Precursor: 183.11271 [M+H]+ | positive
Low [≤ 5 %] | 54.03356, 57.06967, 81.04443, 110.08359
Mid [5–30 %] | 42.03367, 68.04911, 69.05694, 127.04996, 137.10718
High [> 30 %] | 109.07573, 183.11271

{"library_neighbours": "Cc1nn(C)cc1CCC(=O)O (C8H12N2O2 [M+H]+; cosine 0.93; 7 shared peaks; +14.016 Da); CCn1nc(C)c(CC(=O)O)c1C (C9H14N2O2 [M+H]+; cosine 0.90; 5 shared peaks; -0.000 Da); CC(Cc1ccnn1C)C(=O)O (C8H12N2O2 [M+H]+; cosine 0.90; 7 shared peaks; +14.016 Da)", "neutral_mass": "182.1055", "candidate_formulas": "C9H14N2O2 (-0.5 ppm), C4H15ClN6 (+4.2 ppm)", "formula": "C9H14N2O2", "fragments": "137.10718 C8H13N2+, 109.07573 C6H9N2+, 81.04443 C4H5N2+", "smiles": "Cc1n[nH]c(C)c1CC(C)C(=O)O", "instrument": "Orbitrap ID-X", "collision_energy": "stepped or merged NCE 20/30/60"}
